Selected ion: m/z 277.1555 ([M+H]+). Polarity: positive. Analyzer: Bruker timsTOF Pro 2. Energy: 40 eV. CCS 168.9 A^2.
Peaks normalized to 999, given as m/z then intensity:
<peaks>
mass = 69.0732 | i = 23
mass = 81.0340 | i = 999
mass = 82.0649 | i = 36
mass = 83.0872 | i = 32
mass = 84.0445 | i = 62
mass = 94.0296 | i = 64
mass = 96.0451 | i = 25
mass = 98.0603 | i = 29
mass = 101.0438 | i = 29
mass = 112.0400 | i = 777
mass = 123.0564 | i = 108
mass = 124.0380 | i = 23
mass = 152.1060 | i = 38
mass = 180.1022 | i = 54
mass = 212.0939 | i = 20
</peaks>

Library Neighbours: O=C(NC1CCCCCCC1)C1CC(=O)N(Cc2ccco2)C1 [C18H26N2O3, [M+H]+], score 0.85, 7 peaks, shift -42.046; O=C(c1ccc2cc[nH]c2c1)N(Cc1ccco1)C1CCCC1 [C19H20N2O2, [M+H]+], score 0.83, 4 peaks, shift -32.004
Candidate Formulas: C13H25O4P (-3.0 ppm), C15H20N2O3 (+3.0 ppm), C15H20F4 (-6.8 ppm); 14 CHNOPSFCl formulas within 10 ppm
Formula: C15H20N2O3
Fragments: 123.0564 C6H7N2O+, 112.0400 C5H6NO2+, 94.0296 C5H4NO+, 84.0445 C4H6NO+, 81.0340 C5H5O+
Rdbe: 7
Smiles: O=C(NC1CCCC1)C1CC(=O)N(Cc2ccco2)C1
Name: N-cyclopentyl-1-[(furan-2-yl)methyl]-5-oxopyrrolidine-3-carboxamide
